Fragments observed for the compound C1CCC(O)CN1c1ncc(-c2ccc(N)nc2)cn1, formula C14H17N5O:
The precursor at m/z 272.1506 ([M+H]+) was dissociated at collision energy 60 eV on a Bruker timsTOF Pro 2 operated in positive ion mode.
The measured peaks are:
102.035 69
117.047 47
119.061 61
129.046 100
144.056 52
154.041 51
156.057 83
171.070 34
183.069 74
200.094 74
209.083 94
226.110 46
